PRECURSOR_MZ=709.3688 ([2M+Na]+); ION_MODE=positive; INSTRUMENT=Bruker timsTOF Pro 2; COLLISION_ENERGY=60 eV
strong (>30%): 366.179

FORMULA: C19H25N3O3
PRECURSOR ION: C38H50N6NaO6+
RDBE: 9
